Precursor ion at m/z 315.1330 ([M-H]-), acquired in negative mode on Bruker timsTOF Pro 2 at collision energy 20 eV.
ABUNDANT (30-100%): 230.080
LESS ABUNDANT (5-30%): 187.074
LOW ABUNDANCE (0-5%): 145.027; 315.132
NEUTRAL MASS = 316.1399
FORMULA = C15H19F3N2O2
PRECURSOR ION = C15H18F3N2O2-
FRAGMENTS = 230.080 C11H11F3NO-
SMILES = CCCNC(=O)C(C)(NC(C)=O)c1cccc(C(F)(F)F)c1
